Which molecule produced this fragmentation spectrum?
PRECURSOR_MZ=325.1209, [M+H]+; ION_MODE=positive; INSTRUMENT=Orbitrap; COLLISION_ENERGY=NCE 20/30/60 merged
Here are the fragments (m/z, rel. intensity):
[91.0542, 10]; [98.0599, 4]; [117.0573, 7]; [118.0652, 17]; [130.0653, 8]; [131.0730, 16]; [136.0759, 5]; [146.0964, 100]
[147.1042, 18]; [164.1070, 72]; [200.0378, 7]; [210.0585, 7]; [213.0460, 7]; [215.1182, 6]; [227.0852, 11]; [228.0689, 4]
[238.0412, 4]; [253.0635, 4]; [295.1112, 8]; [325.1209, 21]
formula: C15H20N2O4S
smiles: CN1CCCc2ccc(S(=O)(=O)NC(=O)C3(C)COC3)cc21
